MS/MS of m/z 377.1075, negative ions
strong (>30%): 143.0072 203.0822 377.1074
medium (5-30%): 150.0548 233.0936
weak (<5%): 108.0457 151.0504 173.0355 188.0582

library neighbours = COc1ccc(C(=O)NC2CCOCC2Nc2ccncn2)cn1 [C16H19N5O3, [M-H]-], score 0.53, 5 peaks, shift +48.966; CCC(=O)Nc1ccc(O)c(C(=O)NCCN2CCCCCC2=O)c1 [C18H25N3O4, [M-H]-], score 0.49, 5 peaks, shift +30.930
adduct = [M-H]-
candidate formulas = C10H22ClF2N6O3P (0.0 ppm), C19H20ClFN2O3 (+0.3 ppm), C15H18F4N4OS (+2.7 ppm), C15H21F3N4S2 (-3.2 ppm), C13H25Cl2FN2O5 (+6.1 ppm); 143 CHNOPSFCl formulas within 10 ppm
formula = C19H20ClFN2O3
rdbe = 10
smiles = c1c(F)ccc(CC2(NC(=O)c3ccc(=O)n(C)c3)CCOCC2)c1Cl
instrument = Bruker timsTOF Pro 2
collision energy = stepped 20/40/60 eV
ccs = 187.5
